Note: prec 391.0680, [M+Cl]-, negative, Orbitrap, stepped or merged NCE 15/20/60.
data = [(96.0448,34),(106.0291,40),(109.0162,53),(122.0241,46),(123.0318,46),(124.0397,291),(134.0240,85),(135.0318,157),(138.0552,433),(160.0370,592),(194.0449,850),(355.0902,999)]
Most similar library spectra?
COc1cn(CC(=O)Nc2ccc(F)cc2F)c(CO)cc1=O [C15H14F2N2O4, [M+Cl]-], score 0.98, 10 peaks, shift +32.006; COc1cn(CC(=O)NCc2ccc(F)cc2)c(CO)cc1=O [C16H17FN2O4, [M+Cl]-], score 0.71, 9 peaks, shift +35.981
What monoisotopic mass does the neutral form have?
356.0984
Molecular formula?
C16H15F3N2O4
Report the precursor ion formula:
C16H15ClF3N2O4-
What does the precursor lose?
ClH (hydrogen chloride) to 355.0902
Report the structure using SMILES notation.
COc1cn(CC(=O)Nc2cccc(C(F)(F)F)c2)c(CO)cc1=O
